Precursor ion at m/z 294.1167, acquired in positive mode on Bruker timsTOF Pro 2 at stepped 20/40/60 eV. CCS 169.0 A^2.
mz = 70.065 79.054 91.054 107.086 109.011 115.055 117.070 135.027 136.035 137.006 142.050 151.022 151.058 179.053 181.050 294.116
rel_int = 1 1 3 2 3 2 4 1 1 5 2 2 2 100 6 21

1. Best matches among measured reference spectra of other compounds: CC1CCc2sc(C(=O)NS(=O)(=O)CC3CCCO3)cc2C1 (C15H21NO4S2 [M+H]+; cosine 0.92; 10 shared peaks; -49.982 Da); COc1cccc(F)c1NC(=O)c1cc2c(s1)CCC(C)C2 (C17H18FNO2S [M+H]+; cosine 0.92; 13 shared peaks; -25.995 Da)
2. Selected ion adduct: [M+H]+
3. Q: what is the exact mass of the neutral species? 293.1086
4. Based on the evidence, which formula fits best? C15H19NO3S
5. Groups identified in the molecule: carboxylic acid; amide; pyrrolidine; thiophene
6. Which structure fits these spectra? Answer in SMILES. CC1CCc2sc(C(=O)N3CCC(C(=O)O)C3)cc2C1
